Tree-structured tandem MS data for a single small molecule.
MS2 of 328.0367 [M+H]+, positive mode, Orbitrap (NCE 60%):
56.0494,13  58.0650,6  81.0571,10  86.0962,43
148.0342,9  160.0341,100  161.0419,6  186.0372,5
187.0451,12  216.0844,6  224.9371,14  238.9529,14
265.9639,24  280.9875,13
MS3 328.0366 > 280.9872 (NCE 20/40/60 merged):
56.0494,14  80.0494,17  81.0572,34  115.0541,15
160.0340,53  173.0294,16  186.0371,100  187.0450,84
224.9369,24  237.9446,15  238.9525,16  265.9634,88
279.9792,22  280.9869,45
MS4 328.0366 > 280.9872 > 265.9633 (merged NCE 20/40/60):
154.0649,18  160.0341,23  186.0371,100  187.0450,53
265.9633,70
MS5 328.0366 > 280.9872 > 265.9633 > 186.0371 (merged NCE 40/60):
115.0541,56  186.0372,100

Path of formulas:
C14H19BrNOS+ -(C2H7O)-> C12H12BrNS+ -(CH3)-> C11H9BrNS+
- Empirical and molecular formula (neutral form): C14H18BrNOS
- Molecular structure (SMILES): CCN(CC)CC(O)c1cc2cc(Br)ccc2s1
